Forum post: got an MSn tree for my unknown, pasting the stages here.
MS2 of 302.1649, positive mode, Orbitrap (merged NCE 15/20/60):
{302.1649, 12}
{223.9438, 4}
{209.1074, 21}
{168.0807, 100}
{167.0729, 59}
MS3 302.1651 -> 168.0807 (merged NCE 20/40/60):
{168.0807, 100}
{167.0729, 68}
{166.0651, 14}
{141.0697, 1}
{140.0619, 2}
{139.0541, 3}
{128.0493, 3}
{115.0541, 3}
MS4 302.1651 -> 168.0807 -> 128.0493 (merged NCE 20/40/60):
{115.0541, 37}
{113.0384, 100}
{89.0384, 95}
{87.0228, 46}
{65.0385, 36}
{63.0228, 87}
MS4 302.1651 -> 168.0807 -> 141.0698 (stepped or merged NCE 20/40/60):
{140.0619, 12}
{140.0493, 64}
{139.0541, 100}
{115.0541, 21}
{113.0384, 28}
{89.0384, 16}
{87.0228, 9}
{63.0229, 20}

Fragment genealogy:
C20H20N3+ -(C8H10N2)-> C12H10N+ -(C3H4)-> C9H6N+
C20H20N3+ -(C8H10N2)-> C12H10N+ -(CHN)-> C11H9+
adduct: [M+H]+
formula: C20H19N3
smiles: CC(=NN(c1ccccc1)c1ccccc1)c1ccc(N)cc1
